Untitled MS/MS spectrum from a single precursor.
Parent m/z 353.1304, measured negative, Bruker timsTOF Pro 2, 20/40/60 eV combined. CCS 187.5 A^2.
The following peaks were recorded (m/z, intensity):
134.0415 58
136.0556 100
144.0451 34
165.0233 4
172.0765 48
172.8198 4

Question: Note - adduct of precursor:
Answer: [M-H]-
Question: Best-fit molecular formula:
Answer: C20H19FN2O3
Question: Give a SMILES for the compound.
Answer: O=C(C1CCCN1C(=O)c1ccccc1O)N1CCc2c(F)cccc21
Question: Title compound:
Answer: 2-[2-(4-fluoro-2,3-dihydro-1H-indole-1-carbonyl)pyrrolidine-1-carbonyl]phenol
